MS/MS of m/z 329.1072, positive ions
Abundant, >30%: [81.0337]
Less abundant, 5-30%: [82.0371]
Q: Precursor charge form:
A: [M+H]+
Q: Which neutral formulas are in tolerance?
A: C16H16N4O2S (+1.6 ppm), C13H14F6N2O (-3.4 ppm), C13H14F2N4O4 (+4.9 ppm), C13H18Cl2N6 (+8.9 ppm); 72 CHNOPSFCl formulas within 10 ppm
Q: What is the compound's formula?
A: C16H16N4O2S
Q: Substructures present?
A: nitrile, thioether, furan
Q: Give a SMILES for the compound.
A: CC(CCC#N)Sc1nnc(-c2ccco2)n1Cc1ccco1
Q: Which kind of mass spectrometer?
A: Bruker timsTOF Pro 2
Q: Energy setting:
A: 40 eV
Q: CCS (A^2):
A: 170.5
